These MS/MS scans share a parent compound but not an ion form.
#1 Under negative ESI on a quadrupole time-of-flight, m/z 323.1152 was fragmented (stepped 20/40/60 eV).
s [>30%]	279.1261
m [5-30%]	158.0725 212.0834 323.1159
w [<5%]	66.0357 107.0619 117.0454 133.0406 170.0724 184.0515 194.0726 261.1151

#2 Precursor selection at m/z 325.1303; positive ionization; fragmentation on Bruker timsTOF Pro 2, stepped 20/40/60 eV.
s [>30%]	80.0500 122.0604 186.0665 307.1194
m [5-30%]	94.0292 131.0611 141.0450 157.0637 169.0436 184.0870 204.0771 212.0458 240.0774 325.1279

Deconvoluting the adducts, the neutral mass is 324.1225 from 323.1152 as [M-H]-; 324.1230 from 325.1303 as [M+H]+.
1. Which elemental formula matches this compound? C17H16N4O3
2. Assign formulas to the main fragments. from the [M-H]- precursor, 279.1261 C16H15N4O-; 212.0834 C12H10N3O-; 194.0726 C12H8N3-; 184.0515 C10H6N3O-; 158.0725 C9H8N3-
3. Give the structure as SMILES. O=C(CCn1cccc1)Nc1cccc(-n2ccc(C(=O)O)n2)c1
